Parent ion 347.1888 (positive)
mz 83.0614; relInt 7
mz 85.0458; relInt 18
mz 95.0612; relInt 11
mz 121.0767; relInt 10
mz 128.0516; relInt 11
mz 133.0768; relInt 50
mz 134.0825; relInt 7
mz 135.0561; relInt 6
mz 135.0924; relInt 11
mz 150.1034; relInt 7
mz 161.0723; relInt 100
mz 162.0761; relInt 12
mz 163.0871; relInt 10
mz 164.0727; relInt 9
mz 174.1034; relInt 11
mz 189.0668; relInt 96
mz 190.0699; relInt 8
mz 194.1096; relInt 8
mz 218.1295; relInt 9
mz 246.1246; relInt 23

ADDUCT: [M+H]+
NEUTRAL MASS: 346.1805
FORMULA: C18H23FN4O2
FRAGMENTS: 246.1246 C13H16N3O2+; 189.0668 C10H9N2O2+; 85.0458 C5H6F+
SMILES: Cn1ccnc1C1C(C(=O)N2CCC=C(F)C2)CCC(=O)N1C1CC1
INSTRUMENT: Bruker timsTOF Pro 2
COLLISION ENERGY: 40 eV
CCS: 180.0
